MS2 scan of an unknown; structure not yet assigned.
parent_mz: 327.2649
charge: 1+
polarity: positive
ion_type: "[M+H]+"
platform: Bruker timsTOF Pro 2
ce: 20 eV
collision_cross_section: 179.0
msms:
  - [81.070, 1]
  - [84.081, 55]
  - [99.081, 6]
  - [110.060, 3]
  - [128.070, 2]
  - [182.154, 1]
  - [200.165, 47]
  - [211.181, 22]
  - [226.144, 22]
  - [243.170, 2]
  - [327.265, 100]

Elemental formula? C18H34N2O3
Q: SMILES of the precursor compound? CC(NC(=O)N1CCC(OCC2CCCCO2)CC1)C(C)(C)C
